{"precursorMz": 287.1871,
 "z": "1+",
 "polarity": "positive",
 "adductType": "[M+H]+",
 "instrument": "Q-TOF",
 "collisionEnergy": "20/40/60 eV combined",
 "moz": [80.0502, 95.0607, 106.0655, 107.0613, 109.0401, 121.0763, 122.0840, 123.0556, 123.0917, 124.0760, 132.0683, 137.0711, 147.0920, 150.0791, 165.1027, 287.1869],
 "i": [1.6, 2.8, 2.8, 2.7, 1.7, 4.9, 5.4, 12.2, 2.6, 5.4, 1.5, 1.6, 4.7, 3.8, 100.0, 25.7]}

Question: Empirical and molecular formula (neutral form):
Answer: C16H22N4O
Question: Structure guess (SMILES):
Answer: CCc1cnccc1NC(=O)c1cn(C)nc1C(C)(C)C
